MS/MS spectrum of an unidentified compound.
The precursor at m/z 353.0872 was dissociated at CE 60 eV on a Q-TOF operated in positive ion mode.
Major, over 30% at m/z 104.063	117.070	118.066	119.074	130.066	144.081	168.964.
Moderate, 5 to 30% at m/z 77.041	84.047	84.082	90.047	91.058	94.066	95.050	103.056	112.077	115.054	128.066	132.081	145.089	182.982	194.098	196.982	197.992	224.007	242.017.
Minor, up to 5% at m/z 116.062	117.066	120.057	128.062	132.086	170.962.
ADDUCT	[M+H]+
FRAGMENTS	168.964 C7H6Br+, 144.081 C10H10N+, 132.081 C9H10N+, 130.066 C9H8N+, 119.074 C8H9N+, 118.066 C8H8N+, 117.070 C9H9+, 104.063 C8H8+
FORMULA	C16H21BrN2O2
RDBE	7
SMILES	NC1CCCC1C(=O)N1CCOC(c2ccccc2Br)C1
